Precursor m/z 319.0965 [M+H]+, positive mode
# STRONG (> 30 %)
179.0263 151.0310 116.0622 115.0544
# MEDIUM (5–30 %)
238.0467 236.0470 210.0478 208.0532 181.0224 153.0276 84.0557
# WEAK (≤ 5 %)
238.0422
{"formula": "C15H15ClN4O2", "precursor_ion": "C15H16ClN4O2+", "rdbe": "10", "groups": "amide, benzene ring, pyrazole, aryl chloride", "smiles": "O=C(CNC(=O)C1(c2cccc(Cl)c2)CC1)Nc1cn[nH]c1", "name": "2-{[1-(3-chlorophenyl)cyclopropyl]formamido}-N-(1H-pyrazol-4-yl)acetamide", "instrument": "Bruker timsTOF Pro 2", "collision_energy": "20/40/60 eV combined", "ccs": "181.7"}
